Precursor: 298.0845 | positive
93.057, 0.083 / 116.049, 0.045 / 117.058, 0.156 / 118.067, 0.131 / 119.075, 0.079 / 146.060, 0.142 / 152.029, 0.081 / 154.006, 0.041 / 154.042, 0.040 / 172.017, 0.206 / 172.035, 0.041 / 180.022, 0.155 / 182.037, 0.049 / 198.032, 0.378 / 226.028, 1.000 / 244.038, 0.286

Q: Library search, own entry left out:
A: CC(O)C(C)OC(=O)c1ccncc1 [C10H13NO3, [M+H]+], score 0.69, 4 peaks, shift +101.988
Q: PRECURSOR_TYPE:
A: [M+H]+
Q: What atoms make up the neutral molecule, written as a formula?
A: C14H16ClNO4
Q: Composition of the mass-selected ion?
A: C14H17ClNO4+
Q: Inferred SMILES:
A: CC(OCC1CC1)C(=O)Nc1ccc(Cl)c(C(=O)O)c1
Q: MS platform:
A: Bruker timsTOF Pro 2
Q: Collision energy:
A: stepped 20/40/60 eV
Q: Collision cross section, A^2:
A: 170.4
